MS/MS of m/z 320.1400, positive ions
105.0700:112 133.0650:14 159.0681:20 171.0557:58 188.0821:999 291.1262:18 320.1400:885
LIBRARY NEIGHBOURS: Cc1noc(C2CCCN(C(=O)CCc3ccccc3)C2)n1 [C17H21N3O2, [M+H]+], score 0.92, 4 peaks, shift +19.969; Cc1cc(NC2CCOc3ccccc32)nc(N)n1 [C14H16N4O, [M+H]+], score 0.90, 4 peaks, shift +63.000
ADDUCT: [M+H]+
FORMULA: C19H17N3O2
PRECURSOR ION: C19H18N3O2+
SMILES: O=C(CCc1ccccc1)NN=Cc1ccc2cccc(O)c2n1
INSTRUMENT: Orbitrap ID-X
COLLISION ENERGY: 20% (normalized)
